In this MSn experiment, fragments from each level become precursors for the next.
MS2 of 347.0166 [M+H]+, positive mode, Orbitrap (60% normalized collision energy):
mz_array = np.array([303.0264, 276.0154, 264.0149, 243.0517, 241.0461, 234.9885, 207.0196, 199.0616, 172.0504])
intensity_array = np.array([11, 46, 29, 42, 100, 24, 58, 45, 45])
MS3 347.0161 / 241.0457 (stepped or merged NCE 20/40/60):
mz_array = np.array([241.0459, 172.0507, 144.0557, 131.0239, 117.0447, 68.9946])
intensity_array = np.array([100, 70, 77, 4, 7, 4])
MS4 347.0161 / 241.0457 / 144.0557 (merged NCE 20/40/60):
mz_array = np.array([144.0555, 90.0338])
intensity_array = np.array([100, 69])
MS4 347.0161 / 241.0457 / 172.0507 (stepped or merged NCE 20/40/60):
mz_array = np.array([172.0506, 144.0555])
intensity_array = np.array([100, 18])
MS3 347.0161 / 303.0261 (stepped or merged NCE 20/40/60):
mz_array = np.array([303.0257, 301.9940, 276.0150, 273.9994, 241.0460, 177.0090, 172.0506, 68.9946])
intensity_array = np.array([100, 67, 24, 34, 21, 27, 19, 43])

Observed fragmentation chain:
C12H7ClF3N4O3+, minus CO2 gives C11H7ClF3N4O+
{"formula": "C12H6ClF3N4O3", "smiles": "O=C(O)c1cnn(-c2nc3cc(OC(F)(F)F)c(Cl)cc3[nH]2)c1"}
